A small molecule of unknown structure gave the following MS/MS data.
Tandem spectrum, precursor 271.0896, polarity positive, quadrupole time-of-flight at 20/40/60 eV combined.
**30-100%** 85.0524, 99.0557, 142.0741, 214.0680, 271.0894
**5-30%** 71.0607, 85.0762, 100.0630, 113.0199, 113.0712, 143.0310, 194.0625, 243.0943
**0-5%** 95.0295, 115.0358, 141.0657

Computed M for [M+H]+: 271.0896 - 1.0073 = 270.0823
Within 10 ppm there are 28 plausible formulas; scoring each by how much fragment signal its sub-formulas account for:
C7H18N4O3S2 +1.1 ppm, 86%
C12H12F2N2O3 +2.7 ppm, 99%
C7H13ClF2N6O +5.9 ppm, 83%
C6H13F2N6O2P +6.5 ppm, 93%
Formula C12H12F2N2O3 matches the most product ion signal (+2.7 ppm, 7 rings plus double bonds).
Key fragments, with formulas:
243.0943 C11H13F2N2O2+, loss of carbon monoxide (CO)
214.0680 C10H10F2NO2+, loss of C2H3NO
142.0741 C6H10N2O2+, loss of C6H3F2O
99.0557 C4H7N2O+, loss of C8H6F2O2
85.0524 C4H7NO+, loss of C8H6F2NO2
Matched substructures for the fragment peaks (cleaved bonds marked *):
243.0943 *CN(CCN*)C(=O)COc1ccc(F)cc1F
142.0741 *CC(=O)N1CCNC(=O)C1
99.0557 *N1CCNC(=O)C1
85.0524 *CCNC(=O)C*
Formula C12H12F2N2O3 - structure C(Oc1ccc(F)cc1F)C(=O)N1CCNC(=O)C1.
